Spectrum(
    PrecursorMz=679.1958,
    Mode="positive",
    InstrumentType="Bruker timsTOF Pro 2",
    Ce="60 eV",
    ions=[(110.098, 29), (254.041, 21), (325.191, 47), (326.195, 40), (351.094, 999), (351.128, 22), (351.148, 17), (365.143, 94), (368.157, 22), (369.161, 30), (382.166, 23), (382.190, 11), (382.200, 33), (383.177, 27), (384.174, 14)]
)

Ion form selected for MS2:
[2M+Na]+
Chemical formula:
C15H15F3N2O3
Any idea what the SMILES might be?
O=C(NCCN1C(=O)CCCC1=O)c1cccc(C(F)F)c1F
